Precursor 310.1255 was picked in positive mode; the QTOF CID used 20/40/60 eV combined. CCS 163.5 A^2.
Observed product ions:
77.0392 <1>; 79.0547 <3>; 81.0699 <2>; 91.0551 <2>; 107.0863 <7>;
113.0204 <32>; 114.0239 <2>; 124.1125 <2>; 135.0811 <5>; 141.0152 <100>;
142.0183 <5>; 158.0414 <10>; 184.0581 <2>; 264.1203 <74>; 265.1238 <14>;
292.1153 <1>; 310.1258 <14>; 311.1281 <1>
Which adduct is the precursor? [M+H]+
Elemental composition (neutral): C16H17F2NO3
Structural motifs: carboxylic acid, amide, benzene ring, pyrrolidine, aryl fluoride
Molecular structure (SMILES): O=C(O)C1CC2CCCCC2N1C(=O)c1cc(F)ccc1F
